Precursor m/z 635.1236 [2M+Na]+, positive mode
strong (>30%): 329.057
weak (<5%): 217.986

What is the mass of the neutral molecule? 306.0674. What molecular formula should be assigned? C14H14N2O4S. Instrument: Bruker timsTOF Pro 2. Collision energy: stepped 20/40/60 eV. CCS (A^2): 230.1.
